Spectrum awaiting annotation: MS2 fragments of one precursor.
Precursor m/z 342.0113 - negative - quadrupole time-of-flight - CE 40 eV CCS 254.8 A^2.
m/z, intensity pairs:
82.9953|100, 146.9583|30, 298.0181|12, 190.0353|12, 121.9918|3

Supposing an [M-H]- ion, M works out to 342.0113 + 1.0073 = 343.0186 Da.
At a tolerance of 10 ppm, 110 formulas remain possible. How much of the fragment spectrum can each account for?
C13H13NO6S2 +0.4 ppm, 100%
C9H9F3N3O6P +1.4 ppm, 100%
C8H14ClN5O4S2 +2.9 ppm, 100%
C10H11F2NO8S +3.6 ppm, 100%
Tied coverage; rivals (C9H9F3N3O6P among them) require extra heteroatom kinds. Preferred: C13H13NO6S2, +0.4 ppm, RDBE 8.
Diagnostic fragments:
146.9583 C4H3O2S2-, loss of C9H9NO4
121.9918 C2H4NO3S-, loss of C11H8O3S
82.9953 C4H3S-, loss of C9H9NO6S
Suggested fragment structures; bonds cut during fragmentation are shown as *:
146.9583 *c1cc(S(*)(=O)=O)cs1
82.9953 *c1csc(*)c1
The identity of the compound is O=C(O)c1cc(S(=O)(=O)N2CCOCC2c2ccco2)cs1, formula C13H13NO6S2.
Isomers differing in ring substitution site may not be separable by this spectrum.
